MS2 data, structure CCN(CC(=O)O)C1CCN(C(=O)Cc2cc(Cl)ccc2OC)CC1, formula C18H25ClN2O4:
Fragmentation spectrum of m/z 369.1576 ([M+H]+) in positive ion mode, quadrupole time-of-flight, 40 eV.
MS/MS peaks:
strong (>30%): 84.081 [C5H10N+] 155.027 [C8H8ClO+]
medium (5-30%): 125.016 [C7H6Cl+]
weak (<5%): 82.065 [C5H8N+] 104.070 [C4H10NO2+] 127.031 [C7H8Cl+]
